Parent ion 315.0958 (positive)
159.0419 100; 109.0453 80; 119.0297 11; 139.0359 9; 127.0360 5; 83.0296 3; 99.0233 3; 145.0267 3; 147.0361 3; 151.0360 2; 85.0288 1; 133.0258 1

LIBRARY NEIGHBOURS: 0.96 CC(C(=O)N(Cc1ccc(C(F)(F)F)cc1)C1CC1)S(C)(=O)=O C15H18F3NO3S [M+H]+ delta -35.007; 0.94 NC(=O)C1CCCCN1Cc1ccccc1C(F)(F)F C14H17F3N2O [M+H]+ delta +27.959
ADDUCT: [M+H]+
CANDIDATE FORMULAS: C17H15FN2OS (-1.2 ppm), C14H13F3N2O3 (+2.2 ppm), C18H16FO2P (+4.2 ppm), C22H15Cl (+7.3 ppm), C12H13ClF2N6 (+8.6 ppm); 64 CHNOPSFCl formulas within 10 ppm
FORMULA: C14H13F3N2O3
SMILES: c1(OCC(=O)NCc2ccc(C(F)(F)F)cc2)cc(C)on1
NAME: 2-[(5-methyl-1,2-oxazol-3-yl)oxy]-N-{[4-(trifluoromethyl)phenyl]methyl}acetamide
INSTRUMENT: Bruker timsTOF Pro 2
COLLISION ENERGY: 60 eV
CCS: 170.5
